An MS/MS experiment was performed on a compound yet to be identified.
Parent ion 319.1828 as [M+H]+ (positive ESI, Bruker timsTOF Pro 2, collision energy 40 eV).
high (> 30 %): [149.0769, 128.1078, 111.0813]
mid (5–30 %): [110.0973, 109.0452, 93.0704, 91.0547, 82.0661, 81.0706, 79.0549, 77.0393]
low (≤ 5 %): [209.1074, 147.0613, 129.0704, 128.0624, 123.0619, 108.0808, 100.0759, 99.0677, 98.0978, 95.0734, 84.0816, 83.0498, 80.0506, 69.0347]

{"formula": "C18H23FN2O2", "smiles": "O=C(NC1CC(c2ccccc2F)C1)NC1CC12CCOCC2"}
